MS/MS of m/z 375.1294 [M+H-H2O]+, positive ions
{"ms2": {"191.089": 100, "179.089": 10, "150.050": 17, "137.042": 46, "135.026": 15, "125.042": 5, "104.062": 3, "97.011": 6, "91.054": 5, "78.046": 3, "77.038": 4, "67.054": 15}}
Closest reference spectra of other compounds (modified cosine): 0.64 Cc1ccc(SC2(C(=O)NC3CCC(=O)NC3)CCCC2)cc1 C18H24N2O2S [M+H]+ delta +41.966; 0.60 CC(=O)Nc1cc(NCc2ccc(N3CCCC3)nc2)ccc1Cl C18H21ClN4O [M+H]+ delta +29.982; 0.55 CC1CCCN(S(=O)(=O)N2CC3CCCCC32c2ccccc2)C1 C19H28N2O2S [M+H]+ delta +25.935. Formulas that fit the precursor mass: C20H25ClN2O2S (+0.4 ppm), C15H28ClF3N2S2 (-2.0 ppm), C16H18F2N8S (-4.2 ppm); 77 CHNOPSFCl formulas within 5 ppm. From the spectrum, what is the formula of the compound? C20H25ClN2O2S. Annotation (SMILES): CC(O)c1ccc(C2(CNC(=O)NCc3ccc(Cl)cc3)CCCC2)s1. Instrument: Orbitrap ID-X, MSn scans merged into one pseudo-MS2. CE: NCE 15/20/40/60 merged.
